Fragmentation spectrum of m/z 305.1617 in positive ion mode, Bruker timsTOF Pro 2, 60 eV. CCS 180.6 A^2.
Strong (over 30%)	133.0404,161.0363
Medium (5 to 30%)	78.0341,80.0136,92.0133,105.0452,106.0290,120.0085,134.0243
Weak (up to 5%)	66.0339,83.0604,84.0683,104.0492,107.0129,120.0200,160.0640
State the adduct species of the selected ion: [M+H]+
Which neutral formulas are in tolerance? C15H20N4O3 (+2.9 ppm), C9H21N8O2P (+6.3 ppm), C14H24O7 (+7.3 ppm), C12H24N4O3S (-8.2 ppm); 21 CHNOPSFCl formulas within 10 ppm
Q: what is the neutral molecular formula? C15H20N4O3
Output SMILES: C1CN(CC(C)O)CCN1C(=O)c1cnc2onc(C)c2c1
Common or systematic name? 1-(4-{3-methyl-[1,2]oxazolo[5,4-b]pyridine-5-carbonyl}piperazin-1-yl)propan-2-ol
